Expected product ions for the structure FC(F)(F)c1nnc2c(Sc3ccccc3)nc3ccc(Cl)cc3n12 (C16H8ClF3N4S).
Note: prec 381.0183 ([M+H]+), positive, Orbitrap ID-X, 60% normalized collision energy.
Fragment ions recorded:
253.040[100.0%];
95.049[96.2%];
271.010[83.3%];
109.010[82.7%] "C6H5S+";
207.973[76.5%];
177.009[62.3%];
155.967[62.1%];
68.994[49.5%] "CF3+";
182.978[35.2%];
249.004[34.8%] "C10H3F2N4S+";
251.052[30.7%];
259.010[22.9%];
224.969[20.7%];
254.048[20.7%];
105.044[19.5%];
77.038[19.3%] "C6H5+"
